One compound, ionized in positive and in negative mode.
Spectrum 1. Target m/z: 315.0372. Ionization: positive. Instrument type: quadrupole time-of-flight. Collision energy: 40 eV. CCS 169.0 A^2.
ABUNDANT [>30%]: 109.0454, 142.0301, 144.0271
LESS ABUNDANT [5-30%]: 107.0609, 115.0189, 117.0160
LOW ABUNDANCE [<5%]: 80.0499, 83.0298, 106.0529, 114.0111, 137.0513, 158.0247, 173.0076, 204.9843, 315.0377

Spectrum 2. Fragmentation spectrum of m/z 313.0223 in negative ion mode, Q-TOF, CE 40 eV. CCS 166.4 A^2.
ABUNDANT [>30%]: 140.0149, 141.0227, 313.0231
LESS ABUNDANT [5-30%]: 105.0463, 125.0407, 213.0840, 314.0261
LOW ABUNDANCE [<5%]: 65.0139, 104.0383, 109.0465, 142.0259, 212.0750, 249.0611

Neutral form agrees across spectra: 314.0299 from 315.0372 as [M+H]+; 314.0296 from 313.0223 as [M-H]-.
Formula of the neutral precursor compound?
C13H12ClFN2O2S
Which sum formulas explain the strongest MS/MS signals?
from the [M-H]- precursor, 141.0227 C6H6ClN2-; 105.0463 C6H5N2-; 104.0383 C6H4N2-
What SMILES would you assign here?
Cc1cc(S(=O)(=O)Nc2ccnc(C)c2Cl)ccc1F
